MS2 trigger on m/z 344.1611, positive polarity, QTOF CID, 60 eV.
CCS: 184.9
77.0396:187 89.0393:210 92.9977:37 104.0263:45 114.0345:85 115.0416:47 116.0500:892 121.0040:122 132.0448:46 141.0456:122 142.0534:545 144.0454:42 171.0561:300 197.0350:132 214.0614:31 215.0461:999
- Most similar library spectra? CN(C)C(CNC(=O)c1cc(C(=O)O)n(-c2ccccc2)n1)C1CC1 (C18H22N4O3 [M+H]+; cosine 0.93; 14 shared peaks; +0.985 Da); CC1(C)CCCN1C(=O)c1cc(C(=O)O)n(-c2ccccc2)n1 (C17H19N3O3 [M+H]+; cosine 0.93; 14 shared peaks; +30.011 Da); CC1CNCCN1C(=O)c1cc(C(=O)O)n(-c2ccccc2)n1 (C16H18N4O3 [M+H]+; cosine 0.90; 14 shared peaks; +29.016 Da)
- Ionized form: [M+H]+
- MONOISOTOPIC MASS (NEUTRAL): 343.1532
- Formula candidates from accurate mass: C18H21N3O4 (+1.8 ppm), C12H30N3O2PS2 (+6.2 ppm), C18H24ClF2NO (+6.9 ppm), C11H26FN5O2S2 (+7.7 ppm), C14H17N9O2 (+9.6 ppm); 50 CHNOPSFCl formulas within 10 ppm
- Determine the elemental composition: C18H21N3O4
- Substructure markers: 77.0396 = phenyl
- functional_groups: carboxylic acid, amide, benzene ring, morpholine, pyrazole
- Deduced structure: CCCC1CN(C(=O)c2cc(C(=O)O)n(-c3ccccc3)n2)CCO1
